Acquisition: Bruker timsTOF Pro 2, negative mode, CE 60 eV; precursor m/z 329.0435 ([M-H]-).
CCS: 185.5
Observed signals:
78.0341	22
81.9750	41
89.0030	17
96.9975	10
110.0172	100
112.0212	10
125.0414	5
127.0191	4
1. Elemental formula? C13H15FN2O3S2
2. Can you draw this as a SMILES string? COc1cc(S(=O)(=O)NCc2nc(C)c(C)s2)ccc1F
3. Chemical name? N-[(4,5-dimethyl-1,3-thiazol-2-yl)methyl]-4-fluoro-3-methoxybenzene-1-sulfonamide
